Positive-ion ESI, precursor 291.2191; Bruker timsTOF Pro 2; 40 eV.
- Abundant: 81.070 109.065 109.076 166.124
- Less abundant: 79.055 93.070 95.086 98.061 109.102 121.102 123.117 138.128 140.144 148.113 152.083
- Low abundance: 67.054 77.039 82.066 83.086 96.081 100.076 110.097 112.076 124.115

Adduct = [M+H]+
Candidate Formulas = C16H26N4O (+4.0 ppm), C16H34S2 (+5.6 ppm), C15H30O5 (+8.6 ppm), C9H23FN10 (+9.3 ppm); 8 CHNOPSFCl formulas within 10 ppm
Formula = C16H26N4O
Fragments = 166.124 C10H16NO+, 109.102 C8H13+, 109.076 C6H9N2+, 109.065 C7H9O+, 81.070 C6H9+
Groups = urea; pyrrolidine; pyrazole
Smiles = CC1CN(C(=O)NCCc2cnn(C)c2)C2CCCCC12
